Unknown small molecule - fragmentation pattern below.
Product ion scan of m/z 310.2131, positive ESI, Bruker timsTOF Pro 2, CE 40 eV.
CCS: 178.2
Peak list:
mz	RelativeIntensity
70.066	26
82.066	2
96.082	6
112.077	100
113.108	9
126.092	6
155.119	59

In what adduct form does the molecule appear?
[M+H]+
What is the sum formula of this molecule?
C16H27N3O3
Anyone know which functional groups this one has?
amide, tertiary amine, piperidine, morpholine
Molecular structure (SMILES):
C1CC(NC(C)=O)CCN1CC(=O)N1CCOCC1C1CC1
